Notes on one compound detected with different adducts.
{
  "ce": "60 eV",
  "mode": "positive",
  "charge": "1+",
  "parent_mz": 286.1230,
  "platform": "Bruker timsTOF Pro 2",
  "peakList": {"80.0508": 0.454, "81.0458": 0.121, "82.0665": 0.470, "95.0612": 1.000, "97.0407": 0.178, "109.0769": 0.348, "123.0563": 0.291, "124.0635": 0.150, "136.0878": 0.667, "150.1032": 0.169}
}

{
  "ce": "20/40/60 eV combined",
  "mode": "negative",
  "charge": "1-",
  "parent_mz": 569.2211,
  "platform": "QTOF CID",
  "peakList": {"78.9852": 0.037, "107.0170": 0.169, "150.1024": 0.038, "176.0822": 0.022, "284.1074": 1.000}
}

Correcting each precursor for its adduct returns 285.1157 from 286.1230 as [M+H]+; 285.1142 from 569.2211 as [2M-H]-.
{"formula": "C12H19N3O3S", "fragments": "from the [2M-H]- precursor, 284.1074 C12H18N3O3S-, 150.1024 C8H12N3-, 107.0170 C3H7O2S-, 78.9852 CH3O2S-", "smiles": "CC(C(=O)Nc1cnc(C(C)(C)C)nc1)S(C)(=O)=O"}
